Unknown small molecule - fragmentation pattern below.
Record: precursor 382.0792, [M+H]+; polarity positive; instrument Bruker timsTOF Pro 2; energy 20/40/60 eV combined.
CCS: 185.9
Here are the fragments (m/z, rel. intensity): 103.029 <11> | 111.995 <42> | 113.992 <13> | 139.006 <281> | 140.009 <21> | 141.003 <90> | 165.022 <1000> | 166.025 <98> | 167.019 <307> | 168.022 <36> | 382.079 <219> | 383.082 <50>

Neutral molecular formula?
C17H17ClFN3O2S
Please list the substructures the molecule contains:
sulfonamide, benzene ring, pyridine, imidazole, aryl fluoride, aryl chloride
Structure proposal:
CCCN(Cc1cn2cc(Cl)ccc2n1)S(=O)(=O)c1ccc(F)cc1
What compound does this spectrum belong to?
N-({6-chloroimidazo[1,2-a]pyridin-2-yl}methyl)-4-fluoro-N-propylbenzene-1-sulfonamide
